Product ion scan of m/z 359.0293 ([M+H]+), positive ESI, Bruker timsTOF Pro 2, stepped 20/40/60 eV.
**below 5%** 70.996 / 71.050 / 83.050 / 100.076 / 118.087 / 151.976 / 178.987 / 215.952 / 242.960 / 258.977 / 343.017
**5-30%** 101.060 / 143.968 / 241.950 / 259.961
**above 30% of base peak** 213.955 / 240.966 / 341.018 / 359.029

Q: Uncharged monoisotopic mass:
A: 358.0213
Q: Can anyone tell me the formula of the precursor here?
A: C14H16ClN2O3S2+
Q: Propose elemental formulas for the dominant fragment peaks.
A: 341.018 C14H14ClN2O2S2+; 241.950 C9H5ClNOS2+; 240.966 C9H6ClN2S2+; 213.955 C8H5ClNS2+; 101.060 C5H9O2+
Q: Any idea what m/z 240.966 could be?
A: C9H6ClN2S2+
Q: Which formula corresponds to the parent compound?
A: C14H15ClN2O3S2
Q: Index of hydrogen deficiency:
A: 8
Q: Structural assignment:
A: O=C(Cc1csc(-c2ccc(Cl)s2)n1)NC1(CO)CCOC1
